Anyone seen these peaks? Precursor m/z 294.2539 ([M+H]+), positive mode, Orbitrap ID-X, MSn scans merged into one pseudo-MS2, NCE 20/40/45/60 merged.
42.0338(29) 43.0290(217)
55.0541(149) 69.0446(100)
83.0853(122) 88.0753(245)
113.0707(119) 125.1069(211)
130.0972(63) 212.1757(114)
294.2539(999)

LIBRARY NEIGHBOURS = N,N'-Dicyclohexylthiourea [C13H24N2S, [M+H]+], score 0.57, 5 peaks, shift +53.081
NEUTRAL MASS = 293.2467
CANDIDATE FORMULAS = C17H31N3O (-0.3 ppm), C14H32FN3O2 (-4.2 ppm), C10H28FN9 (+5.0 ppm)
FORMULA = C17H31N3O
RDBE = 4
SMILES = C1CCC(N=C(NC2CCCCC2)N2CCOCC2)CC1
